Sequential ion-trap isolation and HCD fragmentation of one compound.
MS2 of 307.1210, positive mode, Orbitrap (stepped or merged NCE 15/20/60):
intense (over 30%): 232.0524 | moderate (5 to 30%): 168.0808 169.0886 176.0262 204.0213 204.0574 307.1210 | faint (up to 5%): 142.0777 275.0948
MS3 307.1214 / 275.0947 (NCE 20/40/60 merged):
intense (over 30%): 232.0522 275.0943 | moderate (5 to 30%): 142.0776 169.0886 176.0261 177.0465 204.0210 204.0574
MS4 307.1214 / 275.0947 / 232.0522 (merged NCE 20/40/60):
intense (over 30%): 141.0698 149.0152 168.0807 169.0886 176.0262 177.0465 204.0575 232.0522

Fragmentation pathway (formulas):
C16H20ClN2O2+, minus CH4O gives C15H16ClN2O+, minus C2H5N gives C13H11ClNO+
Adduct	[M+H]+
Formula	C16H19ClN2O2
Smiles	CCn1cc(-c2ccc(Cl)cc2)cc1C(=O)NCCOC
Name	4-(4-chlorophenyl)-1-ethyl-N-(2-methoxyethyl)-1H-pyrrole-2-carboxamide
